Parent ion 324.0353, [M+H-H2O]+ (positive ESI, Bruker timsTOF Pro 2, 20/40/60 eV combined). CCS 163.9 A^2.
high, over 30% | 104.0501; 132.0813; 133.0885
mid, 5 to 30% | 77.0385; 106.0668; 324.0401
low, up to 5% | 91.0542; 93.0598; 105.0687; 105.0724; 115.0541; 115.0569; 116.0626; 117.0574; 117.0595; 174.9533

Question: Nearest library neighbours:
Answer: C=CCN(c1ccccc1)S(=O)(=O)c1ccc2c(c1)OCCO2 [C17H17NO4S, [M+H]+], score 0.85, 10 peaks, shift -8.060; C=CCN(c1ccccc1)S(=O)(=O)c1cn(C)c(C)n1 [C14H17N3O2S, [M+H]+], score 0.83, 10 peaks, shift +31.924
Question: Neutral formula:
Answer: C14H15NO5S2
Question: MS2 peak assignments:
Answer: 133.0885 C9H11N+, 132.0813 C9H10N+, 104.0501 C7H6N+
Question: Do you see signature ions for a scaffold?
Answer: 77.0385 = phenyl
Question: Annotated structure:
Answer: CC(O)CN(c1ccccc1)S(=O)(=O)c1cc(C(=O)O)cs1
